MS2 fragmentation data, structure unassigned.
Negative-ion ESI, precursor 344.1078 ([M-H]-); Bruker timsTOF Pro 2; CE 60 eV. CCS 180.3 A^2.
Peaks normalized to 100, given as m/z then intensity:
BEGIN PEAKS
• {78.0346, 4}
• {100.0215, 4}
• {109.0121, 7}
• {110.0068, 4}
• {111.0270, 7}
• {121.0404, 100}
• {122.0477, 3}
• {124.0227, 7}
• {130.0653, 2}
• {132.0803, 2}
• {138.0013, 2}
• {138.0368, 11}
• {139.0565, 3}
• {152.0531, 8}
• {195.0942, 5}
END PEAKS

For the [M-H]- case the neutral comes to 344.1078 + 1.0073 = 345.1151 Da.
Formula: C17H19N3O3S, +1.1 ppm, RDBE 10 (one of 72 candidates at 10 ppm).
Explained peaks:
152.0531 C8H10NS-, loss of C9H8N2O3
138.0368 C7H8NS-, loss of C10H10N2O3
124.0227 C6H6NS-, loss of C11H12N2O3
121.0404 C6H5N2O-, loss of C11H13NO2S
110.0068 C5H4NS-, loss of C12H14N2O3
109.0121 C6H5S-, loss of C11H13N3O3
78.0346 C5H4N-, loss of C12H14N2O3S
Structural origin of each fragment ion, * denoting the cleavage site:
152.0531 *Cc1nc2c(s1)CCCC2
138.0368 *c1nc2c(s1)CCCC2
121.0404 *NC(=O)c1ccc(*)cn1
78.0346 *c1ccc(*)nc1
Pretty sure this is O=C(O)c1ccc(C(=O)NCCCc2nc3c(s2)CCCC3)nc1 - formula checks out as C17H19N3O3S.
